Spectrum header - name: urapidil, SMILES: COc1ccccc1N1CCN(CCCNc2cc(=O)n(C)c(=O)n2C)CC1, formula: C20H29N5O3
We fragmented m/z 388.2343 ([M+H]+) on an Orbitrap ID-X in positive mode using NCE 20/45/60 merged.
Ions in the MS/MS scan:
<productMz>70.0650 82.0650 84.0443 84.0807 97.0760 134.0600 139.0867 141.0659 150.0915 162.0915 168.0770 175.0870 190.1104 196.1083 205.1339 219.1494 233.1652 247.1682 248.1757 388.2340</productMz>
<intensity>65 28 6 10 8 10 19 17 8 24 16 6 100 69 79 28 36 6 8 59</intensity>
<annotation>"C4H8N+" "C5H8N+" "" "C5H10N+" "C5H9N2+" "C8H8NO+" "" "C6H9N2O2+" "C9H12NO+" "C10H12NO+" "C7H10N3O2+" "C10H11N2O+" "C11H14N2O+" "C9H14N3O2+" "C12H17N2O+" "C13H19N2O+" "C14H21N2O+" "" "C14H22N3O+" "C20H30N5O3+"</annotation>
